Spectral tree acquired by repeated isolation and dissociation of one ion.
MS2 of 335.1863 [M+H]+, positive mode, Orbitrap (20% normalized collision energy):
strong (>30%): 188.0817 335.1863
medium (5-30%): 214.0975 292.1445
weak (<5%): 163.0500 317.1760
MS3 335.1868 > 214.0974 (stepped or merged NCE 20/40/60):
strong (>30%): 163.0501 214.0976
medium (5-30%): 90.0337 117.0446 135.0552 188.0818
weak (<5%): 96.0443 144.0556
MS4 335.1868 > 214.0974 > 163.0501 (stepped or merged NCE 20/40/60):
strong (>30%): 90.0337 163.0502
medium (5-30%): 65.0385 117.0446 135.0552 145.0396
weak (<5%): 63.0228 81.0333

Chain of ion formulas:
C20H23N4O+ -(C8H11N)-> C12H12N3O+
1. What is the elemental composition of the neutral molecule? C20H22N4O
2. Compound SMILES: Cc1ccc(C)c(N2CCN(C(=O)c3cn4ccccc4n3)CC2)c1
3. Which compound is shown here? 1-(2,5-DIMETHYLPHENYL)-4-{IMIDAZO[1,2-A]PYRIDINE-2-CARBONYL}PIPERAZINE
